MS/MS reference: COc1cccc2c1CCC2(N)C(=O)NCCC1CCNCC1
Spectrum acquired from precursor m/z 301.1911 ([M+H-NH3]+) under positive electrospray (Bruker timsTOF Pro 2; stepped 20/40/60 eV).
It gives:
S (30-100%): 301.1928 [C18H25N2O2+], 145.0657 [C10H9O+], 115.0549 [C9H7+]. M (5-30%): 173.0606 [C11H9O2+], 112.1127 [C7H14N+]. W (0-5%): 129.1390 [C7H17N2+], 117.0705 [C9H9+].
